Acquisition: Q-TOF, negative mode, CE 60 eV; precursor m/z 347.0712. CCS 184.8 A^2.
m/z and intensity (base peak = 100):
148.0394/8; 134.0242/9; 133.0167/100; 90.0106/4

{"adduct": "[M-H]-", "formula": "C16H16N2O5S", "smiles": "COc1cc(C(=O)O)ccc1NC(=O)c1cnc(C2CCCO2)s1"}
